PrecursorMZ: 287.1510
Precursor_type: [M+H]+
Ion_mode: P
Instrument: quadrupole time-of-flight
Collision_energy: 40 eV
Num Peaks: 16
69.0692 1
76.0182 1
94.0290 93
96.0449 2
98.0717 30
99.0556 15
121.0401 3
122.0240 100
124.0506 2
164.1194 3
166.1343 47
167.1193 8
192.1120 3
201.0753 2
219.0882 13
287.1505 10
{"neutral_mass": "286.1430", "fragments": "166.1343 C9H16N3+, 122.0240 C6H4NO2+, 94.0290 C5H4NO+", "formula": "C15H18N4O2", "rdbe": "9", "name": "N-(3-cyclopentyl-1-methyl-1H-pyrazol-5-yl)-5-hydroxypyridine-3-carboxamide", "smiles": "Cn1nc(C2CCCC2)cc1NC(=O)c1cncc(O)c1"}
